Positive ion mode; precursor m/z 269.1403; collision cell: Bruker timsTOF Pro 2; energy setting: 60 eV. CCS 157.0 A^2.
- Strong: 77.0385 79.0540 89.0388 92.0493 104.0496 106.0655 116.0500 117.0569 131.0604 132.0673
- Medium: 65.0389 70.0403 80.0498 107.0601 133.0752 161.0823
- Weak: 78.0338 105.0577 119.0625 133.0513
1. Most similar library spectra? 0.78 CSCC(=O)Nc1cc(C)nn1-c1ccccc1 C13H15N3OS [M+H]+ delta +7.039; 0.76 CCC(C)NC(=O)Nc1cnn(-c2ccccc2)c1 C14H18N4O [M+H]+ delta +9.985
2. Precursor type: [M+H]+
3. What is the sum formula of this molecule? C15H16N4O
4. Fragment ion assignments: 117.0569 C8H7N+, 116.0500 C8H6N+, 106.0655 C7H8N+, 104.0496 C7H6N+, 92.0493 C6H6N+, 89.0388 C7H5+, 79.0540 C6H7+, 77.0385 C6H5+
5. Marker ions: 77.0385 = phenyl
6. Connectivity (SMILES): C#CCCCCC(=O)Nc1ccccc1-n1ccnn1
